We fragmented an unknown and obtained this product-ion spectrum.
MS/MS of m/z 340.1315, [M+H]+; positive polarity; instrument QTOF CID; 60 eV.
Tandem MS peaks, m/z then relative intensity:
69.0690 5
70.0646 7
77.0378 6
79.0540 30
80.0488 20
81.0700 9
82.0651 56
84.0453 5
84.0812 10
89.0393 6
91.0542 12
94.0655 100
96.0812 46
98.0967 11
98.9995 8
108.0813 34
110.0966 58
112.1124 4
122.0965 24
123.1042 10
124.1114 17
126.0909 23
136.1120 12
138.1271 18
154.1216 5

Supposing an [M+H]+ ion, M works out to 340.1315 - 1.0073 = 339.1242 Da.
Accurate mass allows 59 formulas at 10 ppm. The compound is C17H22ClNO4 (+1.4 ppm, 7 rings plus double bonds).
Top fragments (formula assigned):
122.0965 C8H12N+, loss of C9H11ClO4
110.0966 C7H12N+, loss of C10H11ClO4
108.0813 C7H10N+, loss of C10H13ClO4
96.0812 C6H10N+, loss of C11H13ClO4
94.0655 C6H8N+, loss of C11H15ClO4
82.0651 C5H8N+, loss of C12H15ClO4
79.0540 C6H7+, loss of C11H16ClNO4
Everything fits rac-4-{2-[(3aR,6aS)-3,3-dimethyl-hexahydro-1H-furo[3,4-b]pyrrol-1-yl]ethoxy}-3-chlorobenzoic acid, C17H22ClNO4, SMILES CC1(C)CN(CCOc2ccc(C(=O)O)cc2Cl)C2COCC21.
